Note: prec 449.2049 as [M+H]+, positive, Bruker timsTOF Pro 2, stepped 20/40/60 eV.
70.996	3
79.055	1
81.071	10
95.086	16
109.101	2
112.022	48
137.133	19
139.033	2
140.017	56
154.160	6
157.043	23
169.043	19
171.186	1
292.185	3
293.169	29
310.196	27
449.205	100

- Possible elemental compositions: C22H32N4O2S2 (+2.1 ppm), C29H33ClS (-3.4 ppm), C19H30F2N4O4S (+4.6 ppm), C19H25F5N6O (-7.5 ppm); 185 CHNOPSFCl formulas within 10 ppm
- Formula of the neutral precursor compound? C22H32N4O2S2
- Fragment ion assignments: 293.169 C16H25N2OS+, 140.017 C6H6NOS+, 112.022 C5H6NS+
- Predicted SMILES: Cc1nc(CC(=O)NCC2(C)CC(NC(=O)Cc3csc(C)n3)CC(C)(C)C2)cs1
